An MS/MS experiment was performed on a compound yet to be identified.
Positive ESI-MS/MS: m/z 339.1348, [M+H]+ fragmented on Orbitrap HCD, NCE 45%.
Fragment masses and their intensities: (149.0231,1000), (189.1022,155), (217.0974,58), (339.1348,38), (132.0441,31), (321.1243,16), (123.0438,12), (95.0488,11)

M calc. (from [M+H]+): 339.1348 - 1.0073 = 338.1275 Da
5 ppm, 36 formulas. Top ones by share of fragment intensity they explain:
C16H19FN2O5 -0.8 ppm, 100%
C19H18N2O4 +2.6 ppm, 100%
C17H20F2N2OS +3.2 ppm, 95%
Fragment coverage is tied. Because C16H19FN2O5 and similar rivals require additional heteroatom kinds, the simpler C19H18N2O4 is chosen (+2.6 ppm; RDBE 12).
Fragment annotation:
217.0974 C12H13N2O2+, loss of C7H6O2
189.1022 C11H13N2O+, loss of C8H6O3
149.0231 C8H5O3+, loss of C11H14N2O
132.0441 C8H6NO+, loss of C11H13NO3
Possible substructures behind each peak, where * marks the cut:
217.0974 *C(=O)Nc1ccc(N2CCCC2=O)c(C)c1
189.1022 *Nc1ccc(N2CCCC2=O)c(C)c1
149.0231 *C(=O)c1ccc2c(c1)OCO2
132.0441 *C(=O)Nc1ccc(*)c(C)c1
Verdict: Cc1cc(NC(=O)c2ccc3c(c2)OCO3)ccc1N1CCCC1=O (formula C19H18N2O4).
